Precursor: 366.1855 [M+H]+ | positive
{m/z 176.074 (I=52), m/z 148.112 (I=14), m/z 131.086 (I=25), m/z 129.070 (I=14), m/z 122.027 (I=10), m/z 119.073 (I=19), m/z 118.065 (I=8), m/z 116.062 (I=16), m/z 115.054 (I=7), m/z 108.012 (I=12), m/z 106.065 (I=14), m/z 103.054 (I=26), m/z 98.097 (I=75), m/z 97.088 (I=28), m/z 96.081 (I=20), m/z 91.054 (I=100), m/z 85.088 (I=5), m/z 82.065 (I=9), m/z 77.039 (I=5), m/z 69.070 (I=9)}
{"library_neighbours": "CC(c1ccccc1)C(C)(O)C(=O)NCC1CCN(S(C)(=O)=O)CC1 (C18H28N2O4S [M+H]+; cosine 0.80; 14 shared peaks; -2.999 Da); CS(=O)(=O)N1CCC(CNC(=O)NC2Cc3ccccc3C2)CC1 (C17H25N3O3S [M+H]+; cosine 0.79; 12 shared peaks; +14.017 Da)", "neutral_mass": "365.1773", "candidate_formulas": "C18H25ClFN5 (-0.1 ppm), C18H24F5NO (+1.1 ppm), C23H24FNO2 (-2.4 ppm), C18H27N3O3S (+2.5 ppm), C10H26ClF2N7O3 (+7.8 ppm); 51 CHNOPSFCl formulas within 10 ppm", "formula": "C18H27N3O3S", "fragments": "176.074 C7H14NO2S+; 103.054 C8H7+; 98.097 C6H12N+; 97.088 C6H11N+; 91.054 C7H7+", "smiles": "CS(=O)(=O)N1CCC(CNC(=O)NCC2(c3ccccc3)CC2)CC1", "instrument": "Bruker timsTOF Pro 2", "collision_energy": "60 eV", "ccs": "181.6"}
